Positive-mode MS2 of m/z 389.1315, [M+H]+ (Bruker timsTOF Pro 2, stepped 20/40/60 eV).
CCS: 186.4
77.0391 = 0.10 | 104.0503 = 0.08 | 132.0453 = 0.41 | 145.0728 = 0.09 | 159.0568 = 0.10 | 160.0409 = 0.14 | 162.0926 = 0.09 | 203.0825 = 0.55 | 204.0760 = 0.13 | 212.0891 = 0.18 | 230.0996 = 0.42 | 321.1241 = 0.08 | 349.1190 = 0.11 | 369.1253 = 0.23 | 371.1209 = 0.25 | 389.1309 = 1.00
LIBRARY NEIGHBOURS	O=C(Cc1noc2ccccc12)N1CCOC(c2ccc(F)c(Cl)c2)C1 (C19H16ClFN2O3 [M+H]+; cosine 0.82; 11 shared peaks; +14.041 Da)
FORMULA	C20H18F2N2O4
NEUTRAL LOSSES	H2O (water) to 371.1209, FH (hydrogen fluoride) to 369.1253
RDBE	12
NAME	2-(1,2-benzoxazol-3-yl)-1-{2-[3-(difluoromethoxy)phenyl]morpholin-4-yl}ethan-1-one
SMILES	O=C(Cc1noc2ccccc12)N1CCOC(c2cccc(OC(F)F)c2)C1
